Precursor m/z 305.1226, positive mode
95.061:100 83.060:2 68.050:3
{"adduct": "[M+H]+", "neutral_mass": "304.1147", "candidate_formulas": "C13H19F2N2O2P (+0.3 ppm), C9H16F4N4O3 (-1.7 ppm), C12H15F3N4O2 (+2.0 ppm), C7H22ClN6O3P (-8.6 ppm); 42 CHNOPSFCl formulas within 10 ppm", "formula": "C12H15F3N4O2", "fragments": "95.061 C5H7N2+", "smiles": "Cn1cnc(CNC(=O)C2CC(=O)N(CC(F)(F)F)C2)c1", "name": "N-[(1-methyl-1H-imidazol-4-yl)methyl]-5-oxo-1-(2,2,2-trifluoroethyl)pyrrolidine-3-carboxamide", "instrument": "Bruker timsTOF Pro 2", "collision_energy": "40 eV", "ccs": "161.3"}
